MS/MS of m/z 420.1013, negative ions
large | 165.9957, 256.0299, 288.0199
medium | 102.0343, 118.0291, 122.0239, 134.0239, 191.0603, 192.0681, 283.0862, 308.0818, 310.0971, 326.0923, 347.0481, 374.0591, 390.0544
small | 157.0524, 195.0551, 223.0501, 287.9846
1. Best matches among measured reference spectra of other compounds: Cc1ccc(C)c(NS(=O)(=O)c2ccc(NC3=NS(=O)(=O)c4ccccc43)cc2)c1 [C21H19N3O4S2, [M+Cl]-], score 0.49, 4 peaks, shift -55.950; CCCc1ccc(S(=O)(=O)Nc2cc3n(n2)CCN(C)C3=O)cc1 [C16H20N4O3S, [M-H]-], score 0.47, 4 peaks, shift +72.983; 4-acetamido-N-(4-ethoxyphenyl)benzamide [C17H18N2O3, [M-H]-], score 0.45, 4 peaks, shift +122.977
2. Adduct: [M-H]-
3. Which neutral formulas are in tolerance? C17H20ClN7O2S (-0.5 ppm), C24H20ClNO4 (+1.2 ppm), C12H23ClF2N5O5P (-1.8 ppm), C22H19N3O4S (-2.5 ppm); 110 CHNOPSFCl formulas within 5 ppm
4. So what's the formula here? C22H19N3O4S
5. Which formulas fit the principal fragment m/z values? 288.0199 C13H8N2O4S-; 256.0299 C13H8N2O2S-; 165.9957 C7H4NO2S-
6. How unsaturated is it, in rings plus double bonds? 15
7. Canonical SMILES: CCOc1ccccc1NC(=O)c1cccc(NS(=O)(=O)c2ccc(C#N)cc2)c1
8. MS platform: Orbitrap ID-X
9. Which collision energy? NCE 60
